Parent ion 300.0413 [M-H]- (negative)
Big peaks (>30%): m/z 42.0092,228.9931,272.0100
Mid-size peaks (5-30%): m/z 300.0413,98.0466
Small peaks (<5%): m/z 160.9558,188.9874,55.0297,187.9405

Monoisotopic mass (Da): 301.0497
Chemical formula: C11H13Cl2N5O
Q: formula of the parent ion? C11H12Cl2N5O-
Putative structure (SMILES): CCOc1c(Cl)cc(Cl)cc1CNc1nnnn1C
Instrument: Orbitrap ID-X
Collision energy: NCE 20
